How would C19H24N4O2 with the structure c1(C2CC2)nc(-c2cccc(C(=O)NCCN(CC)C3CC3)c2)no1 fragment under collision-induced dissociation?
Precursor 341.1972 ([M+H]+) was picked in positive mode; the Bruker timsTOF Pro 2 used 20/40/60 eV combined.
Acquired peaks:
strong (>30%): 213.0665 [C12H9N2O2+] 256.1086 [C14H14N3O2+] 341.1978 [C19H25N4O2+]
medium (5-30%): 69.0332 86.0962 [C5H12N+] 145.0401 [C8H5N2O+] 146.0241 185.0713 [C11H9N2O+] 188.0823 [C10H10N3O+] 189.0666
weak (<5%): 90.0339 [C6H4N+] 117.0448 [C7H5N2+] 130.0290 [C8H4NO+] 173.0712 [C10H9N2O+]
CCS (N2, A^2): 192.4
